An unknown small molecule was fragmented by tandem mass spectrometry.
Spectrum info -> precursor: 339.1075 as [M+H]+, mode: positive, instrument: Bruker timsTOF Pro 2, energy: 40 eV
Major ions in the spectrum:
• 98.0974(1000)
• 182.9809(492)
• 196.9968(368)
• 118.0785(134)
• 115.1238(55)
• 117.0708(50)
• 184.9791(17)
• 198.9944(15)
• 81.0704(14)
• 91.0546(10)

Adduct [M+H]+ -> M = 339.1075 - 1.0073 = 338.1002 Da
Elemental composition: C16H23BrN2O, +2.5 ppm, RDBE 6.
With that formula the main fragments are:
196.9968 C9H10Br+, loss of C7H14N2O
182.9809 C8H8Br+, loss of C8H16N2O
118.0785 C9H10+, loss of C7H14BrN2O
117.0708 C9H9+, loss of C7H15BrN2O
115.1238 C6H15N2+, loss of C10H9BrO
98.0974 C6H12N+, loss of C10H12BrNO
Annotation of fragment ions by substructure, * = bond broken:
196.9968 *CCc1ccc(Br)c(C)c1
182.9809 *Cc1ccc(Br)c(C)c1
118.0785 *CCc1ccc(*)c(C)c1
117.0708 *CCc1ccc(*)c(C)c1
Conclusion: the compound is Cc1cc(CCC(=O)N2CCC(N)CC2C)ccc1Br, formula C16H23BrN2O.
